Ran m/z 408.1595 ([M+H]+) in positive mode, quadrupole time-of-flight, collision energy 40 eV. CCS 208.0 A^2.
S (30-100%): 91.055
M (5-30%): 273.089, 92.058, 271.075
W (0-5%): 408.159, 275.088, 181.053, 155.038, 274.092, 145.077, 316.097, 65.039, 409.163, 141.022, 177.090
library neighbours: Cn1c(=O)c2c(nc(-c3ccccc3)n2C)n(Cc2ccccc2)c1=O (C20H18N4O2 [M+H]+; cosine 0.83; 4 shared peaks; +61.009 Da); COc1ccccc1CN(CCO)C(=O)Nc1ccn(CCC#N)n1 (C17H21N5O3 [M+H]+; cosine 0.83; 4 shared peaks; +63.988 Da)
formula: C22H22ClN5O
diagnostic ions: 91.055 = benzyl/tropylium
rdbe: 14
groups: amide; benzene ring; pyridine; piperazine; aryl chloride
name: N-benzyl-4-[4-(5-chloropyridin-2-yl)piperazin-1-yl]pyridine-2-carboxamide
smiles: O=C(NCc1ccccc1)c1cc(N2CCN(c3ccc(Cl)cn3)CC2)ccn1
